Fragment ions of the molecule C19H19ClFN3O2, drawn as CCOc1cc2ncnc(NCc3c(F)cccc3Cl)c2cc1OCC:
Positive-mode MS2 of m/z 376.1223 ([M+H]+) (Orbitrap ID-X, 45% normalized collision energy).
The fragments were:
above 30% of base peak: [143.006 [C7H5ClF+], 320.060 [C15H12ClFN3O2+], 348.091 [C17H16ClFN3O2+]]
5-30%: [171.113, 292.065 [C14H12ClFN3O+], 319.052 [C15H11ClFN3O2+], 332.059 [C16H12ClFN3O2+], 376.122 [C19H20ClFN3O2+]]
